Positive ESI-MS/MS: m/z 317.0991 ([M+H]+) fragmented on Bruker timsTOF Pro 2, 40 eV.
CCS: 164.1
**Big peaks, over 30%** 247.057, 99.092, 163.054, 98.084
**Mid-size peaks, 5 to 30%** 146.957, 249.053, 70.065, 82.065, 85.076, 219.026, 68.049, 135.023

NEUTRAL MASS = 316.0915
FORMULA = C13H20N2O3S2
RDBE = 5
SMILES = C1CN(S(=O)(=O)c2cccs2)CCCN1C(=O)C(C)C
